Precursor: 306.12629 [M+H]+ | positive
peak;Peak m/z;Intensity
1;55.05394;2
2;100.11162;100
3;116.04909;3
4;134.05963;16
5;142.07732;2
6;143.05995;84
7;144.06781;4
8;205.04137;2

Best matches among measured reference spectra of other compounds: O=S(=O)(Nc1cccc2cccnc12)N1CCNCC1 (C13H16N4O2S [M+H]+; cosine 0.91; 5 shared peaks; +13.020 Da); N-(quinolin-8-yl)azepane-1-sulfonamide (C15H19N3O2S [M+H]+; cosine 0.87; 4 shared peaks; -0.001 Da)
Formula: C15H19N3O2S
Assigned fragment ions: 144.06781 C9H8N2+, 143.05995 C9H7N2+, 100.11162 C6H14N+
Q: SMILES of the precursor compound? CC1CCN(S(=O)(=O)Nc2cccc3cccnc23)CC1
Compound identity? 4-methyl-N-(8-quinolinyl)-1-piperidinesulfonamide
MS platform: Orbitrap ID-X
CE: NCE 60
